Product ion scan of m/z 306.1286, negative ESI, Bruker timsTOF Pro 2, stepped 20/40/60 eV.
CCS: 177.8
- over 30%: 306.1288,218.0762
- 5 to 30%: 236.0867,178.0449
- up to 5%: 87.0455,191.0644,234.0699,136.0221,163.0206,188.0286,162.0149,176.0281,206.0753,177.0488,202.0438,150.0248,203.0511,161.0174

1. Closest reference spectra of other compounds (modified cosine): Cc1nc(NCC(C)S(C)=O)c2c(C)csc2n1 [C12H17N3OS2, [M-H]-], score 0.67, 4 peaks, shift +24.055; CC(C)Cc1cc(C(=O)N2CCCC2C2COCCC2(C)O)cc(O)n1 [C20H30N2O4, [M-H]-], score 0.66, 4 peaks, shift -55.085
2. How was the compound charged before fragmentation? [M-H]-
3. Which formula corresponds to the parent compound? C15H21N3O2S
4. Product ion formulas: 236.0867 C11H14N3OS-; 218.0762 C11H12N3S-; 178.0449 C8H8N3S-
5. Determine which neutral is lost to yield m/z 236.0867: C4H6O
6. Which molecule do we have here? 6-ethyl-N-[1-(oxolan-3-yloxy)propan-2-yl]thieno[2,3-d]pyrimidin-4-amine
7. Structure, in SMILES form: CCc1cc2c(NC(C)COC3CCOC3)ncnc2s1
